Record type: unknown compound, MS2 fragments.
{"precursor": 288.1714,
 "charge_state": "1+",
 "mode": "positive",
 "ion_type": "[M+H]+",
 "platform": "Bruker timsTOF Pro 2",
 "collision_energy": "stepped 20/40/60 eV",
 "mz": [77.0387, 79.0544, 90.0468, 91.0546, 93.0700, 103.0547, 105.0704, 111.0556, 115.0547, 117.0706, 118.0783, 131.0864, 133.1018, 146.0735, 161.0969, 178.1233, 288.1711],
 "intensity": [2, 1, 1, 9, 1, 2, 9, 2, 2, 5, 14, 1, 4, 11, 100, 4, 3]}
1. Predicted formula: C16H21N3O2
2. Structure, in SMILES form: Cc1noc(CCNC(=O)c2ccc(C(C)(C)C)cc2)n1
